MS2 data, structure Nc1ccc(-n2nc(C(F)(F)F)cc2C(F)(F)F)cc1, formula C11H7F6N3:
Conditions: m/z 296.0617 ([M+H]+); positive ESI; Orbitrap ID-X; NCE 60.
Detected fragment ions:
dominant [over 30%]: 65.0384	92.0492 [C6H6N+]	93.0571 [C6H7N+]	132.0679	158.0713 [C9H8N3+]	227.0670 [C10H8F3N3+]	256.0495 [C11H6F4N3+]	259.0293 [C11H4F5N2+]
